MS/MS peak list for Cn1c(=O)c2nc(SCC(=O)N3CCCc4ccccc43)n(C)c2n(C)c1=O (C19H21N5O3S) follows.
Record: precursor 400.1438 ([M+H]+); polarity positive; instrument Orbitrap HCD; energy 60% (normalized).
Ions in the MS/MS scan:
85.969 2
99.001 10
118.065 27
146.060 2
152.045 3
172.076 3
174.091 2
184.017 100
225.044 54
239.059 7
